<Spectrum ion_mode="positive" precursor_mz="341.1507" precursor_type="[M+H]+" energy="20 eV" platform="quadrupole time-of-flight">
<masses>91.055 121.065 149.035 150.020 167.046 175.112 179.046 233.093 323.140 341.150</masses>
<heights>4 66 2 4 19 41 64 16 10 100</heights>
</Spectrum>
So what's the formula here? C19H20N2O4. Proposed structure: COc1ccccc1CC1CCCN1C(=O)c1cccc(C(=O)O)n1.
